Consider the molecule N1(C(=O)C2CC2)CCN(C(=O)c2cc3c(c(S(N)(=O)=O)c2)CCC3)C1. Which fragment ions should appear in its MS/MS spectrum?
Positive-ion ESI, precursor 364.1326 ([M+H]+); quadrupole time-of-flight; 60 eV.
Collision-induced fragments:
267.0801:3%
224.0382:7%
186.0925:3%
159.0443:7%
148.0759:4%
143.0498:87%
131.0495:14%
121.0655:3%
120.0804:2%
115.0548:100%
103.0548:6%
89.0393:5%
Ion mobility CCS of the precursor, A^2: 181.2
